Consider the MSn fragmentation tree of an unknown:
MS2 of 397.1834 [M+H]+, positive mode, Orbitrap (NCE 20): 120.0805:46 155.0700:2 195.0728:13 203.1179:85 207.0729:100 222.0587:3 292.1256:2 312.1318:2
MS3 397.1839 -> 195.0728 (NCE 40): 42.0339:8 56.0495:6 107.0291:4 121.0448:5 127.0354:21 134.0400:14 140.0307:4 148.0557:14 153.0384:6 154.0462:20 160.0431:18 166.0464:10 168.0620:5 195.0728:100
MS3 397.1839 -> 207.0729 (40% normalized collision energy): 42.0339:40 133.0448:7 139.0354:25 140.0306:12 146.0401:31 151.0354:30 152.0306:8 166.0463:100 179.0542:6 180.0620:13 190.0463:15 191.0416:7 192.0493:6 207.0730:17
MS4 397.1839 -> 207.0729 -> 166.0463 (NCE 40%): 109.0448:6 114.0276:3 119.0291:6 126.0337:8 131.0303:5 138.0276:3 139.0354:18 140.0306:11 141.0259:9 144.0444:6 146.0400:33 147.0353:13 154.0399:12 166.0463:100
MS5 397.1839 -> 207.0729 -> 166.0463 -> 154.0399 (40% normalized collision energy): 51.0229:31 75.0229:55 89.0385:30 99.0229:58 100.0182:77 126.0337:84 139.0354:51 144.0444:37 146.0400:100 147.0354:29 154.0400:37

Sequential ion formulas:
C22H23F2N4O+ -(C12H14N2O)-> C10H9F2N2+
C22H23F2N4O+ -(C11H14N2O)-> C11H9F2N2+ -(C2H3N)-> C9H6F2N+
FORMULA: C22H22F2N4O
SMILES: Cn1cc(CNc2cccc(CN3CCCC3=O)c2)c(-c2cc(F)ccc2F)n1
